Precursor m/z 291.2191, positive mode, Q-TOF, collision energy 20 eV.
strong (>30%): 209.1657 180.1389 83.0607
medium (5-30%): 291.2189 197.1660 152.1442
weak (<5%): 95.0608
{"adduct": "[M+H]+", "candidate_formulas": "C14H31N2O2P (-1.7 ppm), C16H26N4O (+4.0 ppm), C13H30N4OS (-7.6 ppm), C9H23FN10 (+9.3 ppm); 8 CHNOPSFCl formulas within 10 ppm", "formula": "C16H26N4O", "fragments": "209.1657 C12H21N2O+; 180.1389 C11H18NO+; 83.0607 C4H7N2+", "groups": "urea; piperidine; pyrazole", "smiles": "Cc1n[nH]cc1CNC(=O)N1CCCC2(CCCCC2)C1"}
